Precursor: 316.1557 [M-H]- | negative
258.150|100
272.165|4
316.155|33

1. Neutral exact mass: 317.1627
2. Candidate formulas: C18H23NO4 (+0.8 ppm), C11H23N7O2S (-1.3 ppm), C13H26F3NO2S (-2.1 ppm), C19H19N5 (-3.4 ppm), C16H28FNS2 (-5.5 ppm); 27 CHNOPSFCl formulas within 10 ppm
3. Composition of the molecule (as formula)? C18H23NO4
4. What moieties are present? carboxylic acid; amide; benzene ring; piperidine
5. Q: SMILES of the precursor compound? CC=CCC1CCCN(C(=O)c2cccc(OCC(=O)O)c2)C1
6. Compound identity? 2-{3-[3-(but-2-en-1-yl)piperidine-1-carbonyl]phenoxy}acetic acid
7. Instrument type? Bruker timsTOF Pro 2
8. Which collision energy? 20 eV
9. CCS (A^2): 176.6
